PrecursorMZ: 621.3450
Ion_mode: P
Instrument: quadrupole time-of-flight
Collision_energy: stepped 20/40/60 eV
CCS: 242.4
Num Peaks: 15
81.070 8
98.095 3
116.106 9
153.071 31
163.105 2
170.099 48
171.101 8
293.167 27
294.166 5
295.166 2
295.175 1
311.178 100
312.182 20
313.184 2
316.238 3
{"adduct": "[2M+H]+", "neutral_mass": "310.1693", "formula": "C16H23FN2O3", "smiles": "COc1cc(CCNC(=O)NCC2CCC(O)C2)ccc1F"}
